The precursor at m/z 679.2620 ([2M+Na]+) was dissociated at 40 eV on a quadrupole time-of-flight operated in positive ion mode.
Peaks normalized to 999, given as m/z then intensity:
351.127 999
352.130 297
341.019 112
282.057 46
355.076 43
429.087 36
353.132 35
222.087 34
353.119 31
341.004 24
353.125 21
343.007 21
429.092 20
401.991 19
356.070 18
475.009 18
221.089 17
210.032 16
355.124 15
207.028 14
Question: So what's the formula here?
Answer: C17H20N4OS
Question: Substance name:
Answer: 2-[2-(thiomorpholine-4-carbonyl)pyrrolidin-1-yl]quinoxaline
Question: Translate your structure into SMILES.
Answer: S1CCN(C(=O)C2CCCN2c2cnc3ccccc3n2)CC1
